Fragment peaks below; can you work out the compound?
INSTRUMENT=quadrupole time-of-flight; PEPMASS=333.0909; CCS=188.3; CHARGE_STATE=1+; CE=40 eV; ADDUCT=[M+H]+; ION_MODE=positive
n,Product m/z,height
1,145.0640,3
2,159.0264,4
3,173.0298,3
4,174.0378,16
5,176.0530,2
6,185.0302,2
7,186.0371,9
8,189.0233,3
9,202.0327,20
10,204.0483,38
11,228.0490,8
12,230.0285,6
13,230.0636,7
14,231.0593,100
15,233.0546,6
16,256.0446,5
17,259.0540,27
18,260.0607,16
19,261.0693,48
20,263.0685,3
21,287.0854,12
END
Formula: C16H16N2O4S
Smiles: c1(C=Cc2ncc(C(=O)NC)s2)cccc(OC(C)C(=O)O)c1
Name: 2-(3-{2-[5-(methylcarbamoyl)-1,3-thiazol-2-yl]ethenyl}phenoxy)propanoic acid
